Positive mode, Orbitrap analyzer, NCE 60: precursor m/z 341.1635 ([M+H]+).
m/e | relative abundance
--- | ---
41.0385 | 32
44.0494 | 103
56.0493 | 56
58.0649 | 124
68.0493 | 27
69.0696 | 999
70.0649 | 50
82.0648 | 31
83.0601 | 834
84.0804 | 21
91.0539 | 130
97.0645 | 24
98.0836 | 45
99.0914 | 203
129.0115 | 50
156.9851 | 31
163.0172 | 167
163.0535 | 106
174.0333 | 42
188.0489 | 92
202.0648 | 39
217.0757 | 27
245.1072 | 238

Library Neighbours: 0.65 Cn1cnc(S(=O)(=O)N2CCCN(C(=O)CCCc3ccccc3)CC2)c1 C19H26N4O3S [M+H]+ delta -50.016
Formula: C15H24N4O3S
Precursor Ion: C15H25N4O3S+
Fragments: 245.1072 C9H17N4O2S+, 99.0914 C5H11N2+, 83.0601 C4H7N2+, 69.0696 C5H9+, 58.0649 C3H8N+
Smiles: C1CCN(C(=O)C2CCCC2)CCN1S(=O)(=O)c1cn(C)cn1
